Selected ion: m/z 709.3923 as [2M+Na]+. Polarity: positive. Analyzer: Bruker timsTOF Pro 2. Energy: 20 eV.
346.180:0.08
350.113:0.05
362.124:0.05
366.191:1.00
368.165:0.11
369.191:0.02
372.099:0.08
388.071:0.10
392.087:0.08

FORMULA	C18H25N5O2
FRAGMENTS	366.191 C18H25N5NaO2+
